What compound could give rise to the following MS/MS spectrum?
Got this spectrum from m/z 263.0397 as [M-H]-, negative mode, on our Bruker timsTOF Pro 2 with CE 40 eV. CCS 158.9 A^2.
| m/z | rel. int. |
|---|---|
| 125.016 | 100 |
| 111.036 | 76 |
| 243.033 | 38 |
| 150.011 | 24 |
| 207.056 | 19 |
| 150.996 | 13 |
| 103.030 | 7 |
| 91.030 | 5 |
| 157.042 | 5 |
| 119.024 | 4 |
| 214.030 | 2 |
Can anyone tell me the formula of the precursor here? C13H9ClFN2O-
Assign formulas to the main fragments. 243.033 C13H8ClN2O-, 207.056 C13H7N2O-, 150.011 C8H5ClN-, 125.016 C7H6Cl-, 111.036 C5H4FN2-
Give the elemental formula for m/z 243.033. C13H8ClN2O-
State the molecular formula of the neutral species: C13H10ClFN2O
Functional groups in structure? amide; benzene ring; pyridine; aryl fluoride; aryl chloride
Inferred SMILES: O=C(Cc1ccc(Cl)cc1)Nc1ccncc1F
